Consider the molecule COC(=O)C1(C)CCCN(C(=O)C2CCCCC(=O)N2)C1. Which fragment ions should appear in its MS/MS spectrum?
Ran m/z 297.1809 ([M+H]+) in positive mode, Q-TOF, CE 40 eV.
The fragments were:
#mz,norm. int.,ion
98.0974,999,C6H12N+
158.1184,568,C8H16NO2+
112.0767,516,C6H10NO+
84.0819,242,C5H10N+
126.0927,143,C7H12NO+
95.0503,65,C6H7O+
94.0666,53,C6H8N+
69.0711,35,C5H9+
CCS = 170.3
